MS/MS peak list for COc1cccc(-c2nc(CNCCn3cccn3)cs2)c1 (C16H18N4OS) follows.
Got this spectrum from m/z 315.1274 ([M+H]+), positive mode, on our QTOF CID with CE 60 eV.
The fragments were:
134.060 100
70.996 22
119.037 16
77.039 7
107.049 5
91.042 5
204.048 4
134.019 3
160.076 3
92.026 3
161.031 2
Ion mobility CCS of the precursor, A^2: 174.1
